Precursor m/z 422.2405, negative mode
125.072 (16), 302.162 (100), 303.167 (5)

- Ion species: [M+HCOO]-
- Neutral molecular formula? C19H31N5O3
- Putative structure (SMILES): CN(C)c1ncccc1CNC(=O)N1CCCC(NC(=O)OC(C)(C)C)C1
- Instrument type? Bruker timsTOF Pro 2
- Energy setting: 20 eV
- Collision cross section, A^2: 210.5
